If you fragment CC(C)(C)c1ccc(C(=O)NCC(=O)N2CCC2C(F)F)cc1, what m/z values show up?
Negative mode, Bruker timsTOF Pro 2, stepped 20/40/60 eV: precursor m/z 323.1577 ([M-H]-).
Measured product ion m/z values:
133.1024 4
156.0824 10
172.1133 22
188.1078 4
216.1035 100
283.1451 7
303.1518 81
323.1580 19
CCS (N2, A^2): 182.8
